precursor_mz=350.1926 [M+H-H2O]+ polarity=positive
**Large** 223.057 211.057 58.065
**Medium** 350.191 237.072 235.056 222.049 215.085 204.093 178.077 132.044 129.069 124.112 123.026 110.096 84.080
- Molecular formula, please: C23H29NOS
- Formula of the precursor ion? C23H28NS+
- Structure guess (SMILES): CN(C)CC1CCCCC1C1(O)c2ccccc2CSc2ccccc21
- Which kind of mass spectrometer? Orbitrap ID-X
- Collision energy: NCE 45
